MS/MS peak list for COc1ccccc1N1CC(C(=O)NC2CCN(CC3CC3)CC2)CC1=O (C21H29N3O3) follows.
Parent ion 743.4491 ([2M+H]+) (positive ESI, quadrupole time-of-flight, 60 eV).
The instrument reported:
strong (>30%): 372.229 [C21H30N3O3+]
medium (5-30%): 138.129 [C9H16N+]
weak (<5%): 136.077 [C8H10NO+] 235.108 [C12H15N2O3+] 319.182
CCS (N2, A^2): 275.8
